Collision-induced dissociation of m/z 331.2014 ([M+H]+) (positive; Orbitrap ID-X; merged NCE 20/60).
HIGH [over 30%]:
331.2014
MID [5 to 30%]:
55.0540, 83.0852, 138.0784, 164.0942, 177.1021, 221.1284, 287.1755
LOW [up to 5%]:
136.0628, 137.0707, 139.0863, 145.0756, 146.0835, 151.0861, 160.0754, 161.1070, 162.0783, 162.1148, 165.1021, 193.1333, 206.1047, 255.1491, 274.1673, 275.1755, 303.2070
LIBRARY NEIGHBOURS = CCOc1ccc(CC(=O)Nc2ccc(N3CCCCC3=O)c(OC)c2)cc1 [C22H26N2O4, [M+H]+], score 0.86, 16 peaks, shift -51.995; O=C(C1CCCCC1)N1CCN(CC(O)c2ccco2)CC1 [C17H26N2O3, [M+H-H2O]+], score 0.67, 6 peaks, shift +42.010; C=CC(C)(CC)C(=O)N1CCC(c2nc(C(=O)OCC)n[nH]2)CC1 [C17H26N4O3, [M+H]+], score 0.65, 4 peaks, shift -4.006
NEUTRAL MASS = 330.1943
CANDIDATE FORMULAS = C19H26N2O3 (-0.7 ppm), C14H26F4N2O2 (+3.3 ppm), C14H29F3N2OS (-3.5 ppm), C19H29ClF2 (+4.7 ppm); 15 CHNOPSFCl formulas within 5 ppm
FORMULA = C19H26N2O3
FRAGMENTS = 221.1284 C12H17N2O2+, 83.0852 C6H11+, 55.0540 C4H7+
SMILES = COc1cc(NC(=O)C2CCCCC2)ccc1N1CCCCC1=O
